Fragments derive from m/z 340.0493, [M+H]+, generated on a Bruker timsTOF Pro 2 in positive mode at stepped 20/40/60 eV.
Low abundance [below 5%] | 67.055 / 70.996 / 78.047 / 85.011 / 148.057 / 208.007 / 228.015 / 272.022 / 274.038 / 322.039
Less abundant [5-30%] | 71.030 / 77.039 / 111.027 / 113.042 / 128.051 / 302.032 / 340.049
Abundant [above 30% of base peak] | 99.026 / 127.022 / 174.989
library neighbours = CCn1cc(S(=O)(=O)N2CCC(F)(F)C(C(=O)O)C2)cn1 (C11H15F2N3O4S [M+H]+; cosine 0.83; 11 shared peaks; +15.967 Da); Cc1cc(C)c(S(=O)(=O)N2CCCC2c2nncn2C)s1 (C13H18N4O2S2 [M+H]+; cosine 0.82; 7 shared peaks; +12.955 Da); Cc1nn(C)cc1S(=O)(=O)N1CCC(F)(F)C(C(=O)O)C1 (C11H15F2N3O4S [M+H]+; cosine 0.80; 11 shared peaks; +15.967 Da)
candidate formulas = C8H19Cl2N3O5S (-0.7 ppm), C12H15F2NO4S2 (+2.9 ppm), C8H15F2NO9S (-4.5 ppm), C14H14ClN3O3S (-7.1 ppm), C10H15ClFN5OS2 (+8.7 ppm); 108 CHNOPSFCl formulas within 10 ppm
formula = C12H15F2NO4S2
fragments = 174.989 C6H7O2S2+; 128.051 C6H7FNO+; 111.027 C6H7S+
smiles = Cc1cc(C)c(S(=O)(=O)N2CCC(F)(F)C(C(=O)O)C2)s1
